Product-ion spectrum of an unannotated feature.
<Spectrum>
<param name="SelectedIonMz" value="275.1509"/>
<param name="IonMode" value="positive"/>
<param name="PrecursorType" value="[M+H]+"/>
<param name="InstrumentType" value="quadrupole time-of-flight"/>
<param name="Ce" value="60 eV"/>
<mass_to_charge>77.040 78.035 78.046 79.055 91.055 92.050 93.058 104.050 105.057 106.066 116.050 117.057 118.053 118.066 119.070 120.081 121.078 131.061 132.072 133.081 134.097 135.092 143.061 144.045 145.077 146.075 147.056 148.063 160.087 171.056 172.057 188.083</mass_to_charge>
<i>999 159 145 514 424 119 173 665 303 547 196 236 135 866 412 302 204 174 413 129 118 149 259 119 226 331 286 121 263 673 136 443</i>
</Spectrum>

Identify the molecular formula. C14H18N4O2
Exam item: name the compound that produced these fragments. 6-({3-[ethyl(methyl)amino]phenyl}amino)-3-methyl-1,2,3,4-tetrahydropyrimidine-2,4-dione
Structure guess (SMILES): CCN(C)c1cccc(Nc2cc(=O)n(C)c(=O)[nH]2)c1
